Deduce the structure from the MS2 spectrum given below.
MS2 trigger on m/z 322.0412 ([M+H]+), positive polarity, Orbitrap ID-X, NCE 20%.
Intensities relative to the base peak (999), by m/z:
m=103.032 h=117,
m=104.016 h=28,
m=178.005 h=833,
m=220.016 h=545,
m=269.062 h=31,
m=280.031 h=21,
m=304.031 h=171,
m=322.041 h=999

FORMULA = C14H12ClN3O2S
NAME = 3-(2-chlorophenyl)-N-(4,5-dihydro-1,3-thiazol-2-yl)-5-methyl-1,2-oxazole-4-carboxamide
SMILES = Cc1onc(-c2ccccc2Cl)c1C(=O)NC1=NCCS1
